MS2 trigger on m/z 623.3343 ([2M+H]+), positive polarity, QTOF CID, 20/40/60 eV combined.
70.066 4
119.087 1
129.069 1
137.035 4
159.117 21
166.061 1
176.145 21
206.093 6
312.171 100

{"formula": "C18H21N3O2", "precursor_ion": "C36H43N6O4+", "smiles": "C(=O)(c1cc(C(N)=O)c[nH]1)N1CCCC1c1ccc(C)c(C)c1"}
